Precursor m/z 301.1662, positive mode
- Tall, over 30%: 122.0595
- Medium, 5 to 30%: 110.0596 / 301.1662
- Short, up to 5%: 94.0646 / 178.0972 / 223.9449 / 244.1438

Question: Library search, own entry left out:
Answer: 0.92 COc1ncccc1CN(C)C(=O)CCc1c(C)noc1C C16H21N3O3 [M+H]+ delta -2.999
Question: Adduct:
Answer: [M+H]+
Question: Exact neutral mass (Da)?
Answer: 300.1586
Question: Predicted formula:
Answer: C16H20N4O2
Question: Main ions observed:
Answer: 178.0972 C9H12N3O+, 122.0595 C7H8NO+, 110.0596 C6H8NO+
Question: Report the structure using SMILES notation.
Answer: COc1ncccc1CN(C)C(=O)c1n[nH]c2c1CCCC2
Question: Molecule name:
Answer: N-[(2-METHOXYPYRIDIN-3-YL)METHYL]-N-METHYL-4,5,6,7-TETRAHYDRO-1H-INDAZOLE-3-CARBOXAMIDE
Question: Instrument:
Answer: Orbitrap ID-X
Question: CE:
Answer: NCE 20
